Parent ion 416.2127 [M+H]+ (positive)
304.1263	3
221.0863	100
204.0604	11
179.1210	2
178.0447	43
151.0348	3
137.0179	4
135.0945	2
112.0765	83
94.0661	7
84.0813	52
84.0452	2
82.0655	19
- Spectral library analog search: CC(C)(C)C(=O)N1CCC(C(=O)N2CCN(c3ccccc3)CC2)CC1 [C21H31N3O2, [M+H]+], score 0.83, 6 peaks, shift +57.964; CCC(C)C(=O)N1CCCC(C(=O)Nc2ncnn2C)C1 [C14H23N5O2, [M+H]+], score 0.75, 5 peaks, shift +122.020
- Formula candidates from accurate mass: C16H32F2N3O5P (+1.6 ppm), C21H29N5O2S (+3.0 ppm), C15H34FN5O3S2 (-7.9 ppm), C21H34FNO2S2 (+9.5 ppm); 88 CHNOPSFCl formulas within 10 ppm
- Determine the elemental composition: C21H29N5O2S
- Fragmentation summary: 221.0863 C10H13N4S+, 112.0765 C6H10NO+, 84.0813 C5H10N+
- Any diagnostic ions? 84.0813 = tetrahydropyridinium (piperidine type)
- Anyone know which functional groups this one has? amide, pyridine, piperidine, piperazine, thiazole
- Give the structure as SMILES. CC(C)(C)C(=O)N1CCC(C(=O)N2CCN(c3nc4cccnc4s3)CC2)CC1
- Which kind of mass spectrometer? Bruker timsTOF Pro 2
- Which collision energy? 60 eV
- CCS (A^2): 187.8
